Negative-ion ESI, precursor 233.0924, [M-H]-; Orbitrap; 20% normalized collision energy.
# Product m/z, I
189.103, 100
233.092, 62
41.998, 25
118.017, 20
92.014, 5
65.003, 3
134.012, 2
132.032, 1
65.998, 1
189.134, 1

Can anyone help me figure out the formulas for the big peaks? 189.103 C11H13N2O-, 118.017 C6H2N2O-. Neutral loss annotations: CO2 (carbon dioxide) to 189.103. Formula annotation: C12H14N2O3. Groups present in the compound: carboxylic acid, pyridine. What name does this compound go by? 3-(2,2-dimethylpropyl)-[1,2]oxazolo[5,4-b]pyridine-5-carboxylic acid. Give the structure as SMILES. CC(C)(C)Cc1noc2ncc(C(=O)O)cc12.
